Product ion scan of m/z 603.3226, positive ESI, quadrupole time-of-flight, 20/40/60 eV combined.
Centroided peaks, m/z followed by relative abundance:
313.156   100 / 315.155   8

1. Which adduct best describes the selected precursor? [2M+Na]+
2. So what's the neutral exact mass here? 290.1664
3. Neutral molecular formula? C13H26N2O3S
